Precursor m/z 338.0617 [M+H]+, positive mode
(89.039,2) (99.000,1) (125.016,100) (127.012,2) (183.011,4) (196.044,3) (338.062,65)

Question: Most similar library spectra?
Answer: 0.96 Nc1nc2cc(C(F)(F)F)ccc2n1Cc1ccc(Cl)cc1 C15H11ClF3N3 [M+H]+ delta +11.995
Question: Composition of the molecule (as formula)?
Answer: C16H16ClNO3S
Question: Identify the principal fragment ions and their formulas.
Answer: 183.011 C8H7O3S+; 125.016 C7H6Cl+
Question: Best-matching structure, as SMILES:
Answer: CN(Cc1cccc(Cl)c1)C(=O)c1cccc(S(C)(=O)=O)c1
Question: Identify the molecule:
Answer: N-[(3-chlorophenyl)methyl]-3-methanesulfonyl-N-methylbenzamide
Question: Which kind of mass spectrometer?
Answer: Bruker timsTOF Pro 2
Question: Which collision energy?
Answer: 20/40/60 eV combined
Question: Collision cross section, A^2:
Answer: 194.4
